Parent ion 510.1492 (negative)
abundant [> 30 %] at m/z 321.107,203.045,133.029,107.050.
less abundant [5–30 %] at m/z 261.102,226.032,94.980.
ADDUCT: [M-H]-
FORMULA: C29H25N3O4S
FRAGMENTS: 321.107 C19H17N2OS-; 133.029 C8H5O2-; 107.050 C7H7O-
SMILES: O=C(c1ccccc1C)N1CCc2cc(-c3nc(NC(=O)Cc4ccc5c(c4)OCO5)sc3C)ccc21
INSTRUMENT: Orbitrap ID-X
COLLISION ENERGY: 60% (normalized)
